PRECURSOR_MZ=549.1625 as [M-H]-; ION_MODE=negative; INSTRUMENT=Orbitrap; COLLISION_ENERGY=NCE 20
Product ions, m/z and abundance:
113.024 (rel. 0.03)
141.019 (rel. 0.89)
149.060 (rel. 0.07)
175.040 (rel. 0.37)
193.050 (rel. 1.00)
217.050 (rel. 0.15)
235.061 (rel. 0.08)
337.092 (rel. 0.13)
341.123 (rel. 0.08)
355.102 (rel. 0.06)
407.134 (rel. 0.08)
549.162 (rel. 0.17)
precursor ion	C26H29O13-
fragments	337.092 C16H17O8-; 217.050 C12H9O4-; 193.050 C10H9O4-; 175.040 C10H7O3-; 141.019 C6H5O4-
formula	C26H30O13
rdbe	12
class	Phenylpropanoids and polyketides > Cinnamic acids and derivatives > Hydroxycinnamic acids and derivatives
groups	ester; lactone; phenol; alcohol; methoxy; benzene ring
smiles	C=CC1C(OC2OC(CO)C(O)C(OC(=O)C=Cc3ccc(O)c(OC)c3)C2O)OC=C2C(=O)OCCC21O
